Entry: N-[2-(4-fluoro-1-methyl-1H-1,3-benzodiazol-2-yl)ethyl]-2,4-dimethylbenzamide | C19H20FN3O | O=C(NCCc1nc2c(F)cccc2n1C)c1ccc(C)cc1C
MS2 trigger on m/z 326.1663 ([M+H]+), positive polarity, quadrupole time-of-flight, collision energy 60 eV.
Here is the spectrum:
SHORT (below 5%)	83.0305	124.0562	136.0459 [C7H5FN2+]	157.0768	161.0517 [C9H6FN2+]	162.0588 [C9H7FN2+]
MEDIUM (5-30%)	77.0401	79.0557	103.0555	110.0411	133.0659 [C9H9O+]	137.0517 [C7H6FN2+]	149.0519 [C8H6FN2+]	151.0674 [C8H8FN2+]
TALL (above 30% of base peak)	105.0710	177.0832 [C10H10FN2+]
CCS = 179.3
